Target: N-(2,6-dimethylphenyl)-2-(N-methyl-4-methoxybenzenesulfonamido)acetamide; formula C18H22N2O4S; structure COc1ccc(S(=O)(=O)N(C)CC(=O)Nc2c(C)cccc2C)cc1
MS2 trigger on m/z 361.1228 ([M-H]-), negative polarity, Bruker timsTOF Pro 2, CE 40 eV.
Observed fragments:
| m/z | rel. int. | ion |
|---|---|---|
| 92.027 | 5 | C6H4O- |
| 107.050 | 49 | C7H7O- |
| 155.989 | 6 | C6H4O3S- |
| 171.011 | 100 | C7H7O3S- |
| 185.016 | 15 |  |
| 200.038 | 60 | C8H10NO3S- |
